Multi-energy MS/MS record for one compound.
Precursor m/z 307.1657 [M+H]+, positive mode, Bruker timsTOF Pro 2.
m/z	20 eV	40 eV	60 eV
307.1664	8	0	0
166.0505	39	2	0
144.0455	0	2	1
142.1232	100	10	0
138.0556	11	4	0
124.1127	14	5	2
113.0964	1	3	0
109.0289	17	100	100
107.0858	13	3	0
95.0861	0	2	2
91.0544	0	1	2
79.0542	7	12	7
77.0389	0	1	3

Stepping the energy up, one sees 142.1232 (C8H16NO+) lose its lead to 109.0289 (C6H5O2+).
fragments: 166.0505 C8H8NO3+; 142.1232 C8H16NO+; 138.0556 C7H8NO2+; 124.1127 C8H14N+; 109.0289 C6H5O2+; 107.0858 C8H11+; 79.0542 C6H7+
formula: C16H22N2O4
smiles: Cc1occc1C(=O)NCC(=O)N1CCC(O)C12CCCC2
